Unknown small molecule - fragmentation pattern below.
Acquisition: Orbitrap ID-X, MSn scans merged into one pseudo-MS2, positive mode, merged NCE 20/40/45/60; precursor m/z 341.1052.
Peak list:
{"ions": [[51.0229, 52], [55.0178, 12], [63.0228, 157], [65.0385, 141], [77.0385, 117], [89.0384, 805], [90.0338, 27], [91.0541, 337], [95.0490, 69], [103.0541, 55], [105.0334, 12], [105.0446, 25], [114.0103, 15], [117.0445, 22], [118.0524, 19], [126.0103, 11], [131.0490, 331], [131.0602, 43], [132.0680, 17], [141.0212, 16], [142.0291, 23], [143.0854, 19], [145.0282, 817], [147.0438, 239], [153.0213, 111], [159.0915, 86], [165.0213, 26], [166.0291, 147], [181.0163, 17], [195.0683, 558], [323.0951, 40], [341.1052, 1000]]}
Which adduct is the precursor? [M+H]+
Which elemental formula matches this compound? C19H17ClN2O2
Compound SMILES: Clc1cccc(NC(=O)c2cc3ccccc3o2)c1N1CCCC1
